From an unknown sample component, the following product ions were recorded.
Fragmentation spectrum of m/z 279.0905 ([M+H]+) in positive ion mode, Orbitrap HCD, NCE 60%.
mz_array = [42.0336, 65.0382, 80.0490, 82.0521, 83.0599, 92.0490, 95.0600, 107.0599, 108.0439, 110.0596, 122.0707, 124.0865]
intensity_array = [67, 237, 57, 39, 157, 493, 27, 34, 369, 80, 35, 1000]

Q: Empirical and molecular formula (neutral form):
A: C12H14N4O2S
Q: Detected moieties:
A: aniline nitrogen; sulfonamide; benzene ring; pyrimidine
Q: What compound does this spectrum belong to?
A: Sulfisomidine
Q: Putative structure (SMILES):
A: Cc1cc(NS(=O)(=O)c2ccc(N)cc2)nc(C)n1
